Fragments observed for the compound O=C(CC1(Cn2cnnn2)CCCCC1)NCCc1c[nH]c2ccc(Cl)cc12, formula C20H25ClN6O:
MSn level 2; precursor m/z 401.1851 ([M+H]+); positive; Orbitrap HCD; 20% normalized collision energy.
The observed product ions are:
154.1224 <24.1>
178.0417 <19.6>
195.0681 <3.4>
331.1566 <100.0>
401.1847 <2.5>
